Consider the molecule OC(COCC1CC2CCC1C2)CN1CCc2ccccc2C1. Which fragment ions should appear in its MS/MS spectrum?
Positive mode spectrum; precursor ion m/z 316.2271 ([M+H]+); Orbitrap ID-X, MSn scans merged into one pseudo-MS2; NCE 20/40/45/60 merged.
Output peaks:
316.2273 : 100 <C20H30NO2+>, 208.1334 : 7 <C12H18NO2+>, 190.1227 : 23 <C12H16NO+>, 172.1121 : 4 <C12H14N+>, 146.0962 : 34 <C10H12N+>, 119.0853 : 3 <C9H11+>, 117.0697 : 3 <C9H9+>, 109.1010 : 11 <C8H13+>, 105.0697 : 3 <C8H9+>, 91.0541 : 2 <C7H7+>, 88.0754 : 3 <C4H10NO+>, 86.0598 : 6 <C4H8NO+>, 81.0696 : 4 <C6H9+>, 67.0539 : 33 <C5H7+>, 44.0494 : 4 <C2H6N+>
